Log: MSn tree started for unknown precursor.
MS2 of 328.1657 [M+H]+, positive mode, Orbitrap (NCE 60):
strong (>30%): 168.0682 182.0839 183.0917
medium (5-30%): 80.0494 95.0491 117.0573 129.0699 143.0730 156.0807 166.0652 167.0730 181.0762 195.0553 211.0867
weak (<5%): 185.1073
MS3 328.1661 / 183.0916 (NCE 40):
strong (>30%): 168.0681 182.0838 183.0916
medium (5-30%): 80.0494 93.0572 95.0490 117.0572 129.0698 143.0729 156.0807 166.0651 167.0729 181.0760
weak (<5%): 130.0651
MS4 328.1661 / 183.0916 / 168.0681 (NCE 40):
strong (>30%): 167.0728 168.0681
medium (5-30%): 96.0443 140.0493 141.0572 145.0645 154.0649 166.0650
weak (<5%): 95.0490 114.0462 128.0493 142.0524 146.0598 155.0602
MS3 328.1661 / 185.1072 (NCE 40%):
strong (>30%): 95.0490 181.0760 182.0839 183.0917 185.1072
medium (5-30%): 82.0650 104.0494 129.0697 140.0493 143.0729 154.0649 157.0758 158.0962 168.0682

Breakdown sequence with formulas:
C18H22N3O3+, minus C6H11NO3 gives C12H11N2+, minus CH3 gives C11H8N2+
C18H22N3O3+, minus C6H9NO3 gives C12H13N2+
Formula: C18H21N3O3
Smiles: O=C(NCC1COCCO1)c1cnn(-c2ccccc2)c1C1CC1
